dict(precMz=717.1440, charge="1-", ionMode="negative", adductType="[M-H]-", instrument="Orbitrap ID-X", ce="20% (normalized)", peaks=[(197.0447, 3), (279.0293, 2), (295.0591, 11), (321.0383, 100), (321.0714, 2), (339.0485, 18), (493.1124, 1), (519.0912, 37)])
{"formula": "C36H30O16", "smiles": "O=C(C=Cc1ccc(O)c2c1C(C(=O)OC(Cc1ccc(O)c(O)c1)C(=O)O)C(c1ccc(O)c(O)c1)O2)OC(Cc1ccc(O)c(O)c1)C(=O)O", "name": "Salvianolic acid B"}
